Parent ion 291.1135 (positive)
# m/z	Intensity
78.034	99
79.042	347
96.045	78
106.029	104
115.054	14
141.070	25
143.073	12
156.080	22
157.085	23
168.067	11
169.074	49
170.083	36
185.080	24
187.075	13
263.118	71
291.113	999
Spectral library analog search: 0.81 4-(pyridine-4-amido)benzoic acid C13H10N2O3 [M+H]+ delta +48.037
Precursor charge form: [M+H]+
State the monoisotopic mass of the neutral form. 290.1055
Formulas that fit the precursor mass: C12H19ClF4O (+0.6 ppm), C18H14N2O2 (+2.4 ppm), C10H19ClN6S (-6.3 ppm), C11H11FN8O (+7.7 ppm), C7H16F2N4O6 (+8.4 ppm); 37 CHNOPSFCl formulas within 10 ppm
Top-ranked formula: C18H14N2O2
Annotate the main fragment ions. 263.118 C17H15N2O+, 169.074 C11H9N2+, 106.029 C6H4NO+, 79.042 C5H5N+, 78.034 C5H4N+
Can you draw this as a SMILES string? O=C(Nc1cccc(Oc2ccccc2)c1)c1ccncc1
Instrument: Bruker timsTOF Pro 2
Energy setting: stepped 20/40/60 eV
Collision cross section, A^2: 173.1
